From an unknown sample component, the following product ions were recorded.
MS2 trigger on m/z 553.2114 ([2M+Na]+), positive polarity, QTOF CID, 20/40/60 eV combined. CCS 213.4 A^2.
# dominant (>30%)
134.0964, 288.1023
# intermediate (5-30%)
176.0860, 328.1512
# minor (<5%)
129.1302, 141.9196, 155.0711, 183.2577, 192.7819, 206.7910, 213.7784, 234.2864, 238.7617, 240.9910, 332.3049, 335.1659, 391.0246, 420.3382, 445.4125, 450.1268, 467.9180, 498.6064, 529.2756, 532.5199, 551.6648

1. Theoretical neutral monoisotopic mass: 265.1114
2. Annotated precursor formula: C28H32F2N2NaO6+
3. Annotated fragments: 134.0964 C9H12N+
4. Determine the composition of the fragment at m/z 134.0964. C9H12N+
5. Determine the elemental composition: C14H16FNO3
6. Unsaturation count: 7
7. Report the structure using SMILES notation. Cc1cc(F)ccc1CCNC(=O)C1CC1C(=O)O
